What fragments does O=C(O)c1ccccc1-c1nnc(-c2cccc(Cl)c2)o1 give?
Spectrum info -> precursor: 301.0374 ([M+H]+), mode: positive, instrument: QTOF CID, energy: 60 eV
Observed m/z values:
111.000 100
75.023 18
138.995 15
139.005 6
74.015 4
84.984 3
